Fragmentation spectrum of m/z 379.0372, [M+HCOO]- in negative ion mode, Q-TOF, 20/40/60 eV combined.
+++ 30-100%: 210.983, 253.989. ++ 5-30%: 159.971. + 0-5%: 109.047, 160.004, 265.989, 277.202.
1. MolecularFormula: C15H12Cl2N4O
2. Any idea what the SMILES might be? O=C(NCc1ccc[nH]1)c1cn(-c2ccc(Cl)c(Cl)c2)cn1
